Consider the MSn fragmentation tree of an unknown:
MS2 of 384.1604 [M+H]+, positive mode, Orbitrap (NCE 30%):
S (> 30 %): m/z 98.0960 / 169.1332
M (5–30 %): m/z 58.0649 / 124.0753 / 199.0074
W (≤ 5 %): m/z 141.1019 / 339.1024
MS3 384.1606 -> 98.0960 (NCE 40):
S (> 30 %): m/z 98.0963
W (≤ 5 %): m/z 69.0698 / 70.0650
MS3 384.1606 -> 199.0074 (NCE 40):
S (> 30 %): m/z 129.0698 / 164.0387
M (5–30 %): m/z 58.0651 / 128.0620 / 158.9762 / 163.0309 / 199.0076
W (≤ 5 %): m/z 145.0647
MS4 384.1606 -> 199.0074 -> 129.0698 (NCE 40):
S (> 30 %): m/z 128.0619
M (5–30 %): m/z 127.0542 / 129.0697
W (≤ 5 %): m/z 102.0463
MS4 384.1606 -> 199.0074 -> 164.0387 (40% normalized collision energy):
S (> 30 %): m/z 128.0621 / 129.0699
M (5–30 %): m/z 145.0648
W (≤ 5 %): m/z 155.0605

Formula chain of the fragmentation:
C19H28Cl2N3O+ -(C13H16Cl2N2O)-> C6H12N+
C19H28Cl2N3O+ -(C9H19N3O)-> C10H9Cl2+ -(Cl2)-> C10H9+
C19H28Cl2N3O+ -(C9H19N3O)-> C10H9Cl2+ -(Cl)-> C10H9Cl+
{"formula": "C19H27Cl2N3O", "smiles": "CN(C)CC1CCN(C(=O)NCC2CC2c2ccc(Cl)cc2Cl)CC1"}
